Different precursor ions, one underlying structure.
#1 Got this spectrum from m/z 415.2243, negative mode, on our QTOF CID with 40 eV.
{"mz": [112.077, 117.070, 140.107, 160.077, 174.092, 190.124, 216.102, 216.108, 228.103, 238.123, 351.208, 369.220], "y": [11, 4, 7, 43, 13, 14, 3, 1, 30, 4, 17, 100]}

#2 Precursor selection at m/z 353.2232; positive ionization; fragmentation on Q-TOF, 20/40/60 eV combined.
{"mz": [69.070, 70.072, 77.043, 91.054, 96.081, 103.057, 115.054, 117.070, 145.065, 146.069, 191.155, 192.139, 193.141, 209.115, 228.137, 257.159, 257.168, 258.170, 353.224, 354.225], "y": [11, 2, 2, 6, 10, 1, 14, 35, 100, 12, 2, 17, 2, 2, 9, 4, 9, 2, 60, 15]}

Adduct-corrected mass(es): 370.2261 from 415.2243 as [M+HCOO]-; 370.2265 from 353.2232 as [M+H-H2O]+.
formula	C22H30N2O3
fragments	from the [M+H-H2O]+ precursor, 192.139 C12H18NO+, 145.065 C10H9O+, 117.070 C9H9+, 115.054 C9H7+, 69.070 C5H9+
smiles	C=CC(C)(C)C(=O)N1CCC(O)(CNC(=O)c2cccc3c2CCC3)CC1
